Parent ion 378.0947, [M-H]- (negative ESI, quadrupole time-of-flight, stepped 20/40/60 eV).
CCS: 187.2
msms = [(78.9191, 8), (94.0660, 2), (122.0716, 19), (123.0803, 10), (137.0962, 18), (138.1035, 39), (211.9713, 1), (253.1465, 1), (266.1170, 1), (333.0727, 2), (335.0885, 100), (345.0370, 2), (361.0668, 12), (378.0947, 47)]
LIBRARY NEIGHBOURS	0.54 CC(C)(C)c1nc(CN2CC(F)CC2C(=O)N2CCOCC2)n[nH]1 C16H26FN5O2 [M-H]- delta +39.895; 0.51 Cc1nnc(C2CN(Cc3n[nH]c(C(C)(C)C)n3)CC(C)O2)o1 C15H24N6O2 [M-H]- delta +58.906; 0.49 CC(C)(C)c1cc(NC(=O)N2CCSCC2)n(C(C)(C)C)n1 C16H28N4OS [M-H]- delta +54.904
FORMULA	C16H22BrN5O
PRECURSOR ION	C16H21BrN5O-
FRAGMENTS	361.0668 C16H18BrN4O-; 335.0885 C15H20BrN4-; 138.1035 C7H12N3-; 122.0716 C6H8N3-; 78.9191 Br-
DIAGNOSTIC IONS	78.9191 = bromide
SMILES	CN(Cc1n[nH]c(C(C)(C)C)n1)C(C(N)=O)c1cccc(Br)c1
